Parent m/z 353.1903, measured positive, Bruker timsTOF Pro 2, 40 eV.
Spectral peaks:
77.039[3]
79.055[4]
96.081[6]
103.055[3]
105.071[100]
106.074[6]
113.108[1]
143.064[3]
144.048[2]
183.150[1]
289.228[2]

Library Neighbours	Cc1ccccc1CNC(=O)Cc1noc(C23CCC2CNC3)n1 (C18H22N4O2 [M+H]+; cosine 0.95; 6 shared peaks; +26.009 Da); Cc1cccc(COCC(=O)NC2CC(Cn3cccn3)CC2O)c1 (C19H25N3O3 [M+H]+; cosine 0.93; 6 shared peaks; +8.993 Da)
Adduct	[M+H]+
Neutral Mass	352.1821
Formula	C18H28N2O3S
Fragments	143.064 C6H11N2S+; 105.071 C8H9+; 96.081 C6H10N+; 79.055 C6H7+; 77.039 C6H5+
Rdbe	6
Smiles	Cc1cccc(CS(=O)(=O)N2CCCC(CNC(=O)C(C)C)C2)c1
